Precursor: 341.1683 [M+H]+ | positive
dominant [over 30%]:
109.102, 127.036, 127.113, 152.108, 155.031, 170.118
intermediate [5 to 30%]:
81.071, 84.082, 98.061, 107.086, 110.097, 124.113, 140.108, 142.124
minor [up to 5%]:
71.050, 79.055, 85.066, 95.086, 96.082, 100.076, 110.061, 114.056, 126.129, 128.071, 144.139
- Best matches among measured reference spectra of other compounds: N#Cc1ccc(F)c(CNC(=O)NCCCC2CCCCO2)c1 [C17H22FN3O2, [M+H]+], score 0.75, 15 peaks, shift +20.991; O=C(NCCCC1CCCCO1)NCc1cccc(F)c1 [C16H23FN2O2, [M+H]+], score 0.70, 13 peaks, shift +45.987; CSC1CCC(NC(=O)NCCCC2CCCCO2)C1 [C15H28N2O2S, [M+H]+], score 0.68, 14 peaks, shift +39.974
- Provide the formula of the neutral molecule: C17H22F2N2O3
- What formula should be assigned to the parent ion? C17H23F2N2O3+
- Assign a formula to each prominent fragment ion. 155.031 C8H5F2O+; 127.113 C8H15O+; 127.036 C7H5F2+
- What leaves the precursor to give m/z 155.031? C9H18N2O2
- Substructure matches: urea, benzene ring, aryl fluoride
- Assigned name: 3-(4,6-difluoro-2,3-dihydro-1-benzofuran-3-yl)-1-[3-(oxan-2-yl)propyl]urea
- Molecular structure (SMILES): O=C(NCCCC1CCCCO1)NC1COc2cc(F)cc(F)c21
- Instrument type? Bruker timsTOF Pro 2
- CE: 40 eV
